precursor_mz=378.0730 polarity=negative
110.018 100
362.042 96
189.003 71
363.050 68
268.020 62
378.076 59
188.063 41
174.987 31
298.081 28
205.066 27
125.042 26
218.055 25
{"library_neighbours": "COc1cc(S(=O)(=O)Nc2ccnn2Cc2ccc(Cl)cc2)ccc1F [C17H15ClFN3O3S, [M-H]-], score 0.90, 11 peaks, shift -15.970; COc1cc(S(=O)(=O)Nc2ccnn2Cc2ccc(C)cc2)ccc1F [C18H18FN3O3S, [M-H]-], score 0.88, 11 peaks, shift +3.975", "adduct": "[M-H]-", "candidate_formulas": "C17H15F2N3O3S (+0.2 ppm), C13H14N7O5P (+2.3 ppm), C11H16F2N7O2PS (+2.9 ppm), C14H14ClF4N5O (-5.3 ppm), C17H16Cl2FN5 (+9.5 ppm); 148 CHNOPSFCl formulas within 10 ppm", "formula": "C17H15F2N3O3S", "fragments": "363.050 C16H11F2N3O3S-, 362.042 C16H10F2N3O3S-, 268.020 C10H7FN3O3S-, 189.003 C7H6FO3S-, 188.063 C10H7FN3-", "smiles": "COc1cc(S(=O)(=O)Nc2ccnn2Cc2ccc(F)cc2)ccc1F", "instrument": "Bruker timsTOF Pro 2", "collision_energy": "40 eV", "ccs": "178.8"}
